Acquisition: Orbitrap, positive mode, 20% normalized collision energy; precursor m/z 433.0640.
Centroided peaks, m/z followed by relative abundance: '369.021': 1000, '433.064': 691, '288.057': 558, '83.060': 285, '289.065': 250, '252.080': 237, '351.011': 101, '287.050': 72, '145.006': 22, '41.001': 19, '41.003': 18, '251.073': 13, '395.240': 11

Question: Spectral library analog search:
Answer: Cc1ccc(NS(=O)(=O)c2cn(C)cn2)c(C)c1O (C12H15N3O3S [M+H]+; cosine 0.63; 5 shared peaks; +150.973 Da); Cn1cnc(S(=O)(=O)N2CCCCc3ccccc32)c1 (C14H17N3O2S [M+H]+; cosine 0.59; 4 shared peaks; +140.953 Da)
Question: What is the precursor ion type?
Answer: [M+H]+
Question: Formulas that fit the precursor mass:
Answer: C14H13FN4O11 (+0.6 ppm), C18H14ClFN6O2S (-1.0 ppm), C13H25ClF3O4PS2 (-1.2 ppm); 174 CHNOPSFCl formulas within 5 ppm
Question: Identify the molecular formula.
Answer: C18H14ClFN6O2S
Question: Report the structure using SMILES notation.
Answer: Cn1cc(S(=O)(=O)Nc2nc3ccccc3nc2Nc2ccc(F)c(Cl)c2)cn1
